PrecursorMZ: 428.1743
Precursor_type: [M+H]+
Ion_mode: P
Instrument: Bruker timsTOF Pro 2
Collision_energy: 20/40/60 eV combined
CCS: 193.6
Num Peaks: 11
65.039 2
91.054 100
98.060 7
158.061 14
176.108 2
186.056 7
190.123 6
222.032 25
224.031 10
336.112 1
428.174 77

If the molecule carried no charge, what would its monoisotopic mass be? 427.1663. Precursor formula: C23H27ClN3O3+. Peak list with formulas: 222.032 C11H9ClNO2+; 158.061 C10H8NO+; 91.054 C7H7+. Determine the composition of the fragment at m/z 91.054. C7H7+. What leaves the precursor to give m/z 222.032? C12H18N2O. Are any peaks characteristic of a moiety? 91.054 = benzyl/tropylium. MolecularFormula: C23H26ClN3O3. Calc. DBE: 12. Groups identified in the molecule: amide; lactam; tertiary amine; benzene ring; morpholine; aryl chloride. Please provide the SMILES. O=C(NCC1CN(Cc2ccccc2)CCO1)c1ccc(Cl)c(N2CCCC2=O)c1.
